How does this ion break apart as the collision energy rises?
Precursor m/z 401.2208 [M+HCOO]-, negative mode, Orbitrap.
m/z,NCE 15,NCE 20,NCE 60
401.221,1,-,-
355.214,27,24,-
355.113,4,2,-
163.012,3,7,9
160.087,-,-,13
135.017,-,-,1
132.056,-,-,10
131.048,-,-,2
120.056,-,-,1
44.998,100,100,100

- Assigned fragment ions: 355.214 C20H27N4O2-, 160.087 C9H10N3-
- What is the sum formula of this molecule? C20H28N4O2
- Compound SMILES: CCn1ncc2cc(C(=O)NC3CCC4(CCOCC4)CC3)c(C)nc21
